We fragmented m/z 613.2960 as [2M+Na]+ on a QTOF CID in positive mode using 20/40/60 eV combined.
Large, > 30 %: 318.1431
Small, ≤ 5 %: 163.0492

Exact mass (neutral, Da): 295.1532. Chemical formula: C14H21N3O4. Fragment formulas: 318.1431 C14H21N3NaO4+. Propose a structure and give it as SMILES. COCC1(C(=O)O)CCCN(C(=O)C(C)n2cccn2)C1.
